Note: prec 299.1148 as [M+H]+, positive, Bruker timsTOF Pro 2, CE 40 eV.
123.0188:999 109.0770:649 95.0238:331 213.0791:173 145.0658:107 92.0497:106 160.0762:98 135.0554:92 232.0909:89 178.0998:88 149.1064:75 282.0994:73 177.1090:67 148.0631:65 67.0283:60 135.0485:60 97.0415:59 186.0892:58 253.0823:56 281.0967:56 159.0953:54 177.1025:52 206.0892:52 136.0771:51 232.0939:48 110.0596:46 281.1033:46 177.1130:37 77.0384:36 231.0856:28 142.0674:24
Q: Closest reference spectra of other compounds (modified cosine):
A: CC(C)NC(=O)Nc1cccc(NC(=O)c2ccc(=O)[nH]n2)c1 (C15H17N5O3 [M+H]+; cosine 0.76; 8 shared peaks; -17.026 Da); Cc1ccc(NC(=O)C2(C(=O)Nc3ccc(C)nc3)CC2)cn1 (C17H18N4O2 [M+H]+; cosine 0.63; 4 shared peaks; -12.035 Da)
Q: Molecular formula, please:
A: C15H14N4O3
Q: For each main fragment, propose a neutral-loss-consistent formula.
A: 213.0791 C11H9N4O+; 160.0762 C10H10NO+; 145.0658 C10H9O+; 135.0554 C7H7N2O+; 123.0188 C5H3N2O2+; 109.0770 C6H9N2+; 95.0238 C4H3N2O+; 92.0497 C6H6N+
Q: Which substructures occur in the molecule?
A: amide, benzene ring
Q: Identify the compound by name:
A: N-(3-cyclopropaneamidophenyl)-6-oxo-1,6-dihydropyridazine-3-carboxamide
Q: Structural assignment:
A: O=C(Nc1cccc(NC(=O)C2CC2)c1)c1ccc(=O)[nH]n1
